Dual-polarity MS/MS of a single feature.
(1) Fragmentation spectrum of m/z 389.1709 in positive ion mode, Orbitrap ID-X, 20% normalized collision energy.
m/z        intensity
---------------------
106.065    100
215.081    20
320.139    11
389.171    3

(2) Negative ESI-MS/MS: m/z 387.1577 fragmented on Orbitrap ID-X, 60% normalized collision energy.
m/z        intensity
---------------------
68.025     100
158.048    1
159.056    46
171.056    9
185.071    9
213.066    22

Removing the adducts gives 388.1636 from 389.1709 as [M+H]+; 388.1650 from 387.1577 as [M-H]-.
1. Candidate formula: C21H20N6O2
2. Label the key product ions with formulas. from the [M+H]+ precursor, 320.139 C19H18N3O2+, 215.081 C12H11N2O2+, 106.065 C7H8N+
3. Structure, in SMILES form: O=C(CCCc1nc(=O)c2ccccc2[nH]1)Nc1ccc(Cn2cncn2)cc1
